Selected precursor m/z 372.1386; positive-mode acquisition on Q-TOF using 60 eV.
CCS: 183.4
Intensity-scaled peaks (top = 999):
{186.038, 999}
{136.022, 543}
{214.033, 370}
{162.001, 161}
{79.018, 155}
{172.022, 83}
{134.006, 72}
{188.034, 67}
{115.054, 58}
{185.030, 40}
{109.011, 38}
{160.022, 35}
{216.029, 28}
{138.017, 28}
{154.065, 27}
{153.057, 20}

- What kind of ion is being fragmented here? [M+H]+
- Main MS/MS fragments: 214.033 C12H8NOS+; 186.038 C11H8NS+; 172.022 C10H6NS+; 136.022 C7H6NS+; 79.018 C5H3O+
- Give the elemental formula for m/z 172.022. C10H6NS+
- So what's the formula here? C19H21N3O3S
- Give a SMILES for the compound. O=C(CCNCc1ccc(-c2nc3ccccc3s2)o1)N1CCOCC1
